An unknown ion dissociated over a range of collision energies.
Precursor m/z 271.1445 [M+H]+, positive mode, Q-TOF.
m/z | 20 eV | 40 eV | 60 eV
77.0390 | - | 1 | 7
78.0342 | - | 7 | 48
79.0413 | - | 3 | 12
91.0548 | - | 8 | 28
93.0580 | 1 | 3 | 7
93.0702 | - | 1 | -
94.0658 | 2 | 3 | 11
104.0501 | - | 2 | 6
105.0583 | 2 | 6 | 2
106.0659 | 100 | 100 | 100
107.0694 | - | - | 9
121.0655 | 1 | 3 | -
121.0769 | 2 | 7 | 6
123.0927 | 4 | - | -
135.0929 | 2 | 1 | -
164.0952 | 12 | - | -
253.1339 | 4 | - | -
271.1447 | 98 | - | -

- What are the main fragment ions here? 164.0952 C9H12N2O+, 106.0659 C7H8N+, 94.0658 C6H8N+, 91.0548 C7H7+, 78.0342 C5H4N+
- Elemental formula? C16H18N2O2
- Please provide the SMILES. Cc1ccccc1OCC(=O)NCCc1ccccn1
